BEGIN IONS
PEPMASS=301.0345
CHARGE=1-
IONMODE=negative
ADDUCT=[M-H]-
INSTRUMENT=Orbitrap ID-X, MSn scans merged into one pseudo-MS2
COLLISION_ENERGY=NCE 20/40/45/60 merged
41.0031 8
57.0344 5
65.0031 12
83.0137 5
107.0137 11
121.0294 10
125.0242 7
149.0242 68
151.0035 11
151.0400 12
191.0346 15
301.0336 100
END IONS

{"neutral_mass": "302.0427", "candidate_formulas": "C9H3FN10O2 (-2.2 ppm), C15H10O7 (-2.9 ppm), C11H15ClN4S2 (-2.9 ppm), C12H10N6S2 (+3.1 ppm), C12H10F3N2O2P (-4.7 ppm); 33 CHNOPSFCl formulas within 5 ppm", "formula": "C15H10O7", "fragments": "151.0400 C8H7O3-; 151.0035 C7H3O4-; 149.0242 C8H5O3-; 125.0242 C6H5O3-; 121.0294 C7H5O2-; 107.0137 C6H3O2-; 41.0031 C2HO-", "np_class": "Shikimates and Phenylpropanoids / Flavonoids / Aurones", "groups": "ketone, phenol, benzene ring", "smiles": "O=C1C(=Cc2cc(O)c(O)c(O)c2)Oc2cc(O)cc(O)c21", "name": "Bracteatin", "reported_from": "Ophiorrhiza bracteata, Ophiorrhiza blumeana"}
